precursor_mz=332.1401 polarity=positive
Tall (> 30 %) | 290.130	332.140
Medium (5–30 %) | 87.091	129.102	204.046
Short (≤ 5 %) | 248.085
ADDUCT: [M+H]+
FORMULA: C17H18FN3O3
FRAGMENTS: 290.130 C15H17FN3O2+, 204.046 C11H7FNO2+, 129.102 C6H13N2O+, 87.091 C4H11N2+
NEUTRAL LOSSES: C2H2O (ketene) to 290.130
GROUPS: amide; benzene ring; piperazine; aryl fluoride
SMILES: CC(=O)N1CCN(C(=O)Cc2cc(-c3ccc(F)cc3)on2)CC1
INSTRUMENT: Orbitrap ID-X
COLLISION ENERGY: NCE 20%
